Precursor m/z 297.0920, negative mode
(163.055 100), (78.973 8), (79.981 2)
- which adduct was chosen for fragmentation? [M-H]-
- Give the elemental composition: C13H18N2O4S
- Formula, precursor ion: C13H17N2O4S-
- Assign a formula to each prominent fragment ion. 163.055 C5H11N2O2S-, 78.973 HNO2S-
- Translate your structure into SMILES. CC1CCN(S(=O)(=O)NCc2ccc(C(=O)O)cc2)C1
- Which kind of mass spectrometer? Bruker timsTOF Pro 2
- Which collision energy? 40 eV
- Collision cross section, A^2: 179.9
